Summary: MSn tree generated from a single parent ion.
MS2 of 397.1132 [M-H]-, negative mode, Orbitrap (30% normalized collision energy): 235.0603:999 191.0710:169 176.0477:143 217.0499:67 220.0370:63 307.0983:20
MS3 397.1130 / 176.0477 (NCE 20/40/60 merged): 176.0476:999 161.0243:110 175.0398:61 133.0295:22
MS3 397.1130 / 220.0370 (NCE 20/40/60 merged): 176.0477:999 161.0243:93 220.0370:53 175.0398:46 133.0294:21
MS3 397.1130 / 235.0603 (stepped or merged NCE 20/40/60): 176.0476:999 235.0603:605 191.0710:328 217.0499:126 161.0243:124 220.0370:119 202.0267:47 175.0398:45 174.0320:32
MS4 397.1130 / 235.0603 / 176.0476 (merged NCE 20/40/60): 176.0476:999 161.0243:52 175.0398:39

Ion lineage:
C18H21O10-, minus C8H13O7 gives C10H8O3-
C18H21O10-, minus C7H13O5 gives C11H8O5-
C18H21O10-, minus C6H10O5 gives C12H11O5-, minus C2H3O2 gives C10H8O3-
Elemental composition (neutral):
C18H22O10
What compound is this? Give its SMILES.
COc1cc2occc2c(OC2OC(CO)C(O)C(O)C2O)c1CCC(=O)O
Name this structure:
5-Benzofuranpropanoic acid, 4-(beta-D-glucopyranosyloxy)-6-methoxy-
